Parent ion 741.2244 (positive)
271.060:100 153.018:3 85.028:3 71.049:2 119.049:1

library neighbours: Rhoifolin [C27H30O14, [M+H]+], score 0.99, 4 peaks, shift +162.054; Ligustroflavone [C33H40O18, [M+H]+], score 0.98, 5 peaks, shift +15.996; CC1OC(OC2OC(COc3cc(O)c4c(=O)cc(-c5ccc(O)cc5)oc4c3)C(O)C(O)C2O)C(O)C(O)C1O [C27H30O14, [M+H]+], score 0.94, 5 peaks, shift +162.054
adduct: [M+H]+
neutral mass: 740.2164
formula: C33H40O19
diagnostic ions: 153.018 = flavonoid A-ring RDA ion (1,3A+)
class: Phenylpropanoids and polyketides / Flavonoids
name: Apigenin-7-O-(2G-rhamnosyl)gentiobioside
smiles: CC1OC(OC2C(Oc3cc(O)c4c(=O)cc(-c5ccc(O)cc5)oc4c3)OC(COC3OC(CO)C(O)C(O)C3O)C(O)C2O)C(O)C(O)C1O
instrument: Orbitrap ID-X
collision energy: 60% (normalized)
